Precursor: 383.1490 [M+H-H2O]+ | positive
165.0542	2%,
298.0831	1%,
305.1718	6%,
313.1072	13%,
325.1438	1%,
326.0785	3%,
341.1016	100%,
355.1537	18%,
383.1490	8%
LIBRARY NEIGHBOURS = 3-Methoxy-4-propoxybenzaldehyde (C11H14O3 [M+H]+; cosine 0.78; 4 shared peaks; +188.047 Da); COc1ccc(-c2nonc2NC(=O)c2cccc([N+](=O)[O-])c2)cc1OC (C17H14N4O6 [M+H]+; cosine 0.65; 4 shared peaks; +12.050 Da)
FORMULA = C22H24O7
FRAGMENTS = 355.1537 C21H23O5+, 341.1016 C19H17O6+, 313.1072 C18H17O5+
NP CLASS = Shikimates and Phenylpropanoids; Lignans; Dibenzocyclooctadienes lignans
NAME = Heteroclitin G
SMILES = C1(O)c2cc3c(c(OC)c2C24C(=O)C(OC)=C(OC)C=C2CC(C)C14C)OCO3
INSTRUMENT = Orbitrap ID-X
COLLISION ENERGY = 15% (normalized)
